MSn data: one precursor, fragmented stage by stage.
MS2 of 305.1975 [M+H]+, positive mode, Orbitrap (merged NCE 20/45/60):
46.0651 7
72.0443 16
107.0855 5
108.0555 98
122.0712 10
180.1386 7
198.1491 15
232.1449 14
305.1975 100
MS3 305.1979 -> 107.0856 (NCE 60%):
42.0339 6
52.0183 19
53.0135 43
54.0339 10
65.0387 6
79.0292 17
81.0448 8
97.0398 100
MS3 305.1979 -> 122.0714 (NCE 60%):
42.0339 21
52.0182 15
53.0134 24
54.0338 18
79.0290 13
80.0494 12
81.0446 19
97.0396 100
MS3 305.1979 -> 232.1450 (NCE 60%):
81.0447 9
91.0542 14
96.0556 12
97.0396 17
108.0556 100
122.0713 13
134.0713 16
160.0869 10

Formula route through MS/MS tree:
C16H25N4O2+ -(C8H14N4O2)-> C8H11+
C16H25N4O2+ -(C10H17NO2)-> C6H8N3+
C16H25N4O2+ -(C3H7NO)-> C13H18N3O+
FORMULA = C16H24N4O2
SMILES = CN(C)C(=O)C1CCC(C2CCN(c3ncccn3)CC2)O1
